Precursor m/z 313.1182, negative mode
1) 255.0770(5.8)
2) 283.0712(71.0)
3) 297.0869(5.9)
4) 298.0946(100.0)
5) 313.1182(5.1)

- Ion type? [M-H]-
- Neutral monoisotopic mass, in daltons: 314.1267
- Molecular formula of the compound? C17H18N2O4
- Product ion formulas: 298.0946 C16H14N2O4-; 297.0869 C16H13N2O4-; 283.0712 C15H11N2O4-; 255.0770 C14H11N2O3-
- Molecule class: Pyridoindoles
- Common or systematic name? DMCM
- Give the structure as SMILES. CCc1c(C(=O)OC)ncc2[nH]c3cc(OC)c(OC)cc3c12
- MS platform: Orbitrap ID-X
- Which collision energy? NCE 30
